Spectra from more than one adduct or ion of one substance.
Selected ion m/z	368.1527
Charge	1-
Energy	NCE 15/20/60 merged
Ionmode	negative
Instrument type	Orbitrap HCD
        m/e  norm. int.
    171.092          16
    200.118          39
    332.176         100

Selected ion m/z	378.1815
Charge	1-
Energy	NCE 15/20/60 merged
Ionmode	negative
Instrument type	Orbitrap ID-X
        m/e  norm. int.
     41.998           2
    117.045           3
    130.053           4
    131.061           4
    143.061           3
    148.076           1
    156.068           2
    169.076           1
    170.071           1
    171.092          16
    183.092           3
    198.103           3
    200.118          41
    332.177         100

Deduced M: 333.1833 from 368.1527 as [M+Cl]-; 333.1833 from 378.1815 as [M+HCOO]-.
Anyone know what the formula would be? C21H23N3O. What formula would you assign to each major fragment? from the [M+Cl]- precursor, 332.176 C21H22N3O-; 200.118 C12H14N3-; 171.092 C11H11N2-. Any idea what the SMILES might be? Cc1ccc(C(=O)N2CCCC(c3nc4ccccc4[nH]3)C2)cc1C. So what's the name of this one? 2-[1-(3,4-dimethylbenzoyl)piperidin-3-yl]-1H-1,3-benzodiazole.
